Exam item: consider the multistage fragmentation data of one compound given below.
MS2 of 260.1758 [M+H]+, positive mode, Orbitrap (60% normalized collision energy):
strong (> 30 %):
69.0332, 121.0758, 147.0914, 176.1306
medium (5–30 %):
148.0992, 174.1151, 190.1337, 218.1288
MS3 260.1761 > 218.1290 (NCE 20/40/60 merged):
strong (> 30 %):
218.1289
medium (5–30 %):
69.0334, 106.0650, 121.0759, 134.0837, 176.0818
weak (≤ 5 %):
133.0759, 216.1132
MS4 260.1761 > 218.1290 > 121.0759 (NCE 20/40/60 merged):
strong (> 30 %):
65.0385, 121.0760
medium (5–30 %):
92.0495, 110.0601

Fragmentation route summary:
C15H22N3O+ -(C3H6)-> C12H16N3O+ -(C5H7NO)-> C7H9N2+
FORMULA: C15H21N3O
SMILES: Cc1cc(CNC(=O)C2CC2)cc(N2CCCC2)n1
